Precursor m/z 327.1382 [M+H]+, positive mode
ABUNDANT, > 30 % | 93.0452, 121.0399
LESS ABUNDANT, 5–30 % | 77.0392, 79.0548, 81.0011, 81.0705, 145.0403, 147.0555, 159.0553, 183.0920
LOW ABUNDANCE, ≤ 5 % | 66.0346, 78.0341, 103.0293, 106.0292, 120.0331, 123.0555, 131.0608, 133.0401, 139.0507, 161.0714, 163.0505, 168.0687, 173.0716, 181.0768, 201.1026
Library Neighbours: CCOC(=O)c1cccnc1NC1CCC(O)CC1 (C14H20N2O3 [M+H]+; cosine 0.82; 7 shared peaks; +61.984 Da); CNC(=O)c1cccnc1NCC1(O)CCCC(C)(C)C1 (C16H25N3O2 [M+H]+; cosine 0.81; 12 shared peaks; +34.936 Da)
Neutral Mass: 326.1300
Candidate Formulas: C15H22N2O4S (+2.7 ppm), C10H23ClN6O2S (+5.4 ppm), C12H26N2O4S2 (-7.6 ppm), C8H14F4N10 (-9.1 ppm); 54 CHNOPSFCl formulas within 10 ppm
Formula: C15H22N2O4S
Fragments: 145.0403 C8H5N2O+, 121.0399 C6H5N2O+, 93.0452 C5H5N2+, 81.0705 C6H9+, 79.0548 C6H7+
Smiles: CCOC(=O)c1cccnc1NC1CCC(S(C)(=O)=O)CC1
Instrument: Bruker timsTOF Pro 2
Collision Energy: 60 eV
Ccs: 175.3
